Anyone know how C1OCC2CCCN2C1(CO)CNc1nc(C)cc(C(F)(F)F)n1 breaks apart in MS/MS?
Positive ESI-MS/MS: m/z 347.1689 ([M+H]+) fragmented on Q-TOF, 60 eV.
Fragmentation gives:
84.081 833
98.097 429
112.113 376
114.092 617
140.108 522
152.107 999
161.033 379
190.059 464
